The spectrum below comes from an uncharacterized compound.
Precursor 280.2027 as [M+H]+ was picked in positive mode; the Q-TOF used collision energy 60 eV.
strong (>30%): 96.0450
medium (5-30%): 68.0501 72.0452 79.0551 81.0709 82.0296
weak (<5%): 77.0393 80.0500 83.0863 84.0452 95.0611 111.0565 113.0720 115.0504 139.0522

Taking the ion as [M+H]+, the neutral mass is 280.2027 - 1.0073 = 279.1954 Da.
Candidates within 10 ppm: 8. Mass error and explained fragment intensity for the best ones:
C8H25N9S +0.2 ppm, 77%
C12H26FN3O3 -1.4 ppm, 86%
C15H25N3O2 +2.7 ppm, 100%
Best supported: C15H25N3O2, mass error +2.7 ppm, RDBE 5.
Reading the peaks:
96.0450 C5H6NO+, loss of C10H20N2O
95.0611 C5H7N2+, loss of C10H19NO2
84.0452 C4H6NO+, loss of C11H20N2O
83.0863 C6H11+, loss of C9H15N3O2
82.0296 C4H4NO+, loss of C11H22N2O
81.0709 C6H9+, loss of C9H17N3O2
79.0551 C6H7+, loss of C9H19N3O2
72.0452 C3H6NO+, loss of C12H20N2O
68.0501 C4H6N+, loss of C11H20N2O2
This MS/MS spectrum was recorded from Cc1cc(CNC(=O)NCC2CCCCCCC2)on1, which has the formula C15H25N3O2.
